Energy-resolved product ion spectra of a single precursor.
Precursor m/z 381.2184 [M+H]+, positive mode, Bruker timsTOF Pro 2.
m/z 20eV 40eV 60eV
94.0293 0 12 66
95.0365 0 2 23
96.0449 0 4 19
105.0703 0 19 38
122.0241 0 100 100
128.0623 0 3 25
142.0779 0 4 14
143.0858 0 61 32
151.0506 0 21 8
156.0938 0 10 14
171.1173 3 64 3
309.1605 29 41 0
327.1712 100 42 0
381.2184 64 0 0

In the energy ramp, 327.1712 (C19H23N2O3+) starts as the base peak and 122.0241 (C6H4NO2+) ends as it.
Fragments: 327.1712 C19H23N2O3+, 309.1605 C19H21N2O2+, 171.1173 C13H15+, 156.0938 C12H12+, 151.0506 C7H7N2O2+, 143.0858 C11H11+, 142.0779 C11H10+, 128.0623 C10H8+
Formula: C23H28N2O3
Smiles: Cc1ccc(CC2(O)CCN(C(=O)c3ccnc(OC4CCC4)c3)CC2)cc1
